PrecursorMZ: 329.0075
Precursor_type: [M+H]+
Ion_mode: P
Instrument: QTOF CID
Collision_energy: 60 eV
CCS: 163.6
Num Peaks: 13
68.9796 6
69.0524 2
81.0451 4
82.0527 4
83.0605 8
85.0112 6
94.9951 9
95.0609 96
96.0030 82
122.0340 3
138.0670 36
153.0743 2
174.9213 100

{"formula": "C11H13BrN4OS", "smiles": "n1(C)nccc1CNC(=O)NCc1ccc(Br)s1"}
